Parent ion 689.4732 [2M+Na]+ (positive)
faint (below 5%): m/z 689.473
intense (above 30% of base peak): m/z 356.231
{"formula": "C19H31N3O2", "fragments": "356.231 C19H31N3NaO2+", "instrument": "Bruker timsTOF Pro 2", "collision_energy": "20 eV", "ccs": "260.9"}
